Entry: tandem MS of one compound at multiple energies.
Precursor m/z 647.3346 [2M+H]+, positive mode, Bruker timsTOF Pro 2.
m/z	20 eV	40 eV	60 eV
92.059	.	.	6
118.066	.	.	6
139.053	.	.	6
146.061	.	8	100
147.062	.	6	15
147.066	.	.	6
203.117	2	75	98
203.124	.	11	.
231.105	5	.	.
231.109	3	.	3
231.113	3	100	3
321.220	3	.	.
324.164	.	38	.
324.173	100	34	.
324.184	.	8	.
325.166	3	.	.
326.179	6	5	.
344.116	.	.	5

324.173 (C19H22N3O2+) is most intense at low collision energy but is overtaken by 146.061 (C9H8NO+) at high collision energy.
{"fragments": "324.173 C19H22N3O2+; 231.113 C13H15N2O2+; 203.117 C12H15N2O+; 146.061 C9H8NO+", "formula": "C19H21N3O2", "smiles": "CC(C)(NC(=O)C1CC1c1cccnc1)C(=O)Nc1ccccc1"}
